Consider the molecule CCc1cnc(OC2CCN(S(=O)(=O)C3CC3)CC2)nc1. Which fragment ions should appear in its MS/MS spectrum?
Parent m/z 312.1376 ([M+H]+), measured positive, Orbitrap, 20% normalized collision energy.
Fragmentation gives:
 ProductMz      Abund
  124.1118         76
  125.0707        919
  134.0267        624
  186.0581         75
  188.0737       1000
